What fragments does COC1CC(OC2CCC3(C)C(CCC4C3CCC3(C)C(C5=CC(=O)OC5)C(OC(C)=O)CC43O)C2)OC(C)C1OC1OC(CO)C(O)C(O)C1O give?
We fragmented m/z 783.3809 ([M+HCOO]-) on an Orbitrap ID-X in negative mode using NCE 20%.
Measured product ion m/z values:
<pre>
59.013:100 = C2H3O2-
71.013:9 = C3H3O2-
101.024:9 = C4H5O3-
113.024:6 = C5H5O3-
161.045:50 = C6H9O5-
659.339:9 = C36H51O11-
</pre>
